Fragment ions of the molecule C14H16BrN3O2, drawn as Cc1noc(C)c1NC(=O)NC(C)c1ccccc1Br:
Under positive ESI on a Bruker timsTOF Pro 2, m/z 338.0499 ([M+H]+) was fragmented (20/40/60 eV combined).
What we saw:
77.039 = 89 [C6H5+] | 96.045 = 135 [C5H6NO+] | 103.055 = 291 [C8H7+] | 104.063 = 832 [C8H8+] | 113.071 = 238 [C5H9N2O+] |
156.077 = 131 [C6H10N3O2+] | 182.981 = 1000 [C8H8Br+] | 338.051 = 131 [C14H17BrN3O2+]
